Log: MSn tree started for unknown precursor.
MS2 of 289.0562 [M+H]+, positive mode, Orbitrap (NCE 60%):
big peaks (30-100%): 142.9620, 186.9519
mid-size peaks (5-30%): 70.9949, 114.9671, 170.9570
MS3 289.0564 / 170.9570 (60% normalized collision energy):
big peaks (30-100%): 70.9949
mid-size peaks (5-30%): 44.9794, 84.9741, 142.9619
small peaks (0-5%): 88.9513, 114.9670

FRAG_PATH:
C12H17O4S2+, minus C6H14O2 gives C6H3O2S2+
formula: C12H16O4S2
smiles: CC(C)OC(=O)C(C(=O)OC(C)C)=C1SC=CS1
name: malotilate
